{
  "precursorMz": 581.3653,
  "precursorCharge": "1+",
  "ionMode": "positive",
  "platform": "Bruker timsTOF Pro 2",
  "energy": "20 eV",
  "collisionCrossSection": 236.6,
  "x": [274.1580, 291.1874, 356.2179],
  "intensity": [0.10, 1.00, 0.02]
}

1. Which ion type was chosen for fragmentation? [2M+H]+
2. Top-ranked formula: C17H23FN2O
